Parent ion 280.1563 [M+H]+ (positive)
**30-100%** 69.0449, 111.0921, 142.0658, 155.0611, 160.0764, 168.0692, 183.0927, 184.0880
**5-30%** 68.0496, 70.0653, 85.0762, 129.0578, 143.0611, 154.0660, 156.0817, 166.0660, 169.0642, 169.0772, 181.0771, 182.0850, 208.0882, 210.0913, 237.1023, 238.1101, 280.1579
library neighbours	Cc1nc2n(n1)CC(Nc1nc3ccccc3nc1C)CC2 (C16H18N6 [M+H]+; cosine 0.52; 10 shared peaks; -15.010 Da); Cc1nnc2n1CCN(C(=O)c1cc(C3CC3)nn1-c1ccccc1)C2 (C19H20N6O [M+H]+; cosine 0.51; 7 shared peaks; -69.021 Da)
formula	C16H17N5
fragments	238.1101 C13H12N5+, 237.1023 C13H11N5+, 210.0913 C12H10N4+, 129.0578 C9H7N+, 70.0653 C4H8N+, 68.0496 C4H6N+
rdbe	11
smiles	Cn1c(-c2cccc3cccnc23)nnc1N1CCCC1
instrument	Orbitrap ID-X
collision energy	NCE 60%
